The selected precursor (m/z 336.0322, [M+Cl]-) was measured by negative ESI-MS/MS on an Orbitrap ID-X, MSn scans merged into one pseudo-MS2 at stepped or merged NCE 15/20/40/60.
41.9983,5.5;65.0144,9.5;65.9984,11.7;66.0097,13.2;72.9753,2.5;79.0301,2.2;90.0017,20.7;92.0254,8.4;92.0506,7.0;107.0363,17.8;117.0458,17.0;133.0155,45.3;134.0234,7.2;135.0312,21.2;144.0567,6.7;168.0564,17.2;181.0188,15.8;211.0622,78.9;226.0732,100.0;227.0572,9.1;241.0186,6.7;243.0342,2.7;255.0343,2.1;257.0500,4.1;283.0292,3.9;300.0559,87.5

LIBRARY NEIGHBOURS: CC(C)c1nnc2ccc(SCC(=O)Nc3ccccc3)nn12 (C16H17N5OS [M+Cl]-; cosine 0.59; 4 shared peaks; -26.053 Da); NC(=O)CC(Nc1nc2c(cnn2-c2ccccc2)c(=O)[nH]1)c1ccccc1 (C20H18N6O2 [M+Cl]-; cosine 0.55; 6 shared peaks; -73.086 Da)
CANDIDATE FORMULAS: C12H13ClFN3O3 (-0.5 ppm), C8H12ClN9S (+1.0 ppm), C13H11N5O2S (-1.8 ppm), C7H14Cl2FN7O (+2.3 ppm), C9H14ClF2N3O4 (-4.3 ppm); 22 CHNOPSFCl formulas within 5 ppm
FORMULA: C13H11N5O2S
FRAGMENTS: 300.0559 C13H10N5O2S-, 241.0186 C11H5N4OS-, 211.0622 C11H7N4O-, 181.0188 C6H5N4OS-, 135.0312 C5H3N4O-, 133.0155 C5HN4O-, 107.0363 C4H3N4-, 90.0017 C2H4NOS-
GROUPS: amide, thioether, benzene ring, pyrazole, pyrimidine
SMILES: NC(=O)CSc1nc2[nH]ncc2c(=O)n1-c1ccccc1
